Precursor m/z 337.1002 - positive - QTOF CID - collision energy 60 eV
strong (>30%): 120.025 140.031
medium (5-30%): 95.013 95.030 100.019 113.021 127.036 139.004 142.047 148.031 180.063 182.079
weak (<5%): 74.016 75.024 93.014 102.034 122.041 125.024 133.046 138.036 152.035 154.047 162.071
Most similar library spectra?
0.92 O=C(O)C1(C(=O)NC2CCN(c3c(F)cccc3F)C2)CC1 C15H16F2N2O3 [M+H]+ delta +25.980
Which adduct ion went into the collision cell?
[M+H]+
Which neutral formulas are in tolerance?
C16H14F2N2O4 (+2.3 ppm), C12H16N8S2 (-3.0 ppm), C10H23F2N2O2PS2 (+6.7 ppm), C7H13F5N8S (+7.5 ppm), C10H19ClF2N2O6 (+8.8 ppm); 94 CHNOPSFCl formulas within 10 ppm
Give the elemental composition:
C16H14F2N2O4
Annotate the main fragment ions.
182.079 C10H10F2N+, 142.047 C7H6F2N+, 140.031 C7H4F2N+, 139.004 C6H3O4+, 113.021 C6H3F2+, 100.019 C7H2N+, 95.030 C6H4F+, 95.013 C5H3O2+
functional_groups:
carboxylic acid; amide; aniline nitrogen; benzene ring; pyrrolidine; furan; aryl fluoride
Structure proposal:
O=C(O)c1ccc(C(=O)NC2CCN(c3c(F)cccc3F)C2)o1
